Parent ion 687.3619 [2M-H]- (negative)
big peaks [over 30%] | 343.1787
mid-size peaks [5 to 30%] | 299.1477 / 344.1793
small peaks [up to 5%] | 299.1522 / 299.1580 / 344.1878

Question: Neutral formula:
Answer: C18H24N4O3
Question: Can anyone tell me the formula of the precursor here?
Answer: C36H47N8O6-
Question: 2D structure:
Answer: CC(C)Oc1ncccc1CNC(=O)c1n[nH]c2c1CC(C)OC2C
Question: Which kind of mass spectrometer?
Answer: Bruker timsTOF Pro 2
Question: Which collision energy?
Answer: 40 eV
Question: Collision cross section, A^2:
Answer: 271.1
